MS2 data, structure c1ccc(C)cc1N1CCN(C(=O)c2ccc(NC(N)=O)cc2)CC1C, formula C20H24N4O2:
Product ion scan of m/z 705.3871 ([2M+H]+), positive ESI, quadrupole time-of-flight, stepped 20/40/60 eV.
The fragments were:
m/z height Ion
353.1977 1.00 C20H25N4O2+
163.0505 0.87 C8H7N2O2+
120.0452 0.10 C7H6NO+
146.0234 0.05 C8H4NO2+
191.1555 0.05 C12H19N2+
CCS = 279.5
